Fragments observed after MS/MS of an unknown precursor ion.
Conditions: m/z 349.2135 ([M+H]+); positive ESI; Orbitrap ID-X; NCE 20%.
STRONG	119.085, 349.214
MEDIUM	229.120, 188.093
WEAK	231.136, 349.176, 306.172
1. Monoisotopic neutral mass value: 348.2062
2. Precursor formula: C20H25N6+
3. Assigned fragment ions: 229.120 C11H13N6+; 188.093 C9H10N5+; 119.085 C9H11+
4. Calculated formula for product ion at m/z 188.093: C9H10N5+
5. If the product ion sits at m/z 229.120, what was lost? C9H12
6. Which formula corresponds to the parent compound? C20H24N6
7. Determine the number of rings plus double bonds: 12
8. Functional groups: tertiary amine, aniline nitrogen, benzene ring, piperazine, pyrazole
9. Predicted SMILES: Cc1ccc(C)c(CN2CCN(c3ccc(-n4cccn4)nn3)CC2)c1
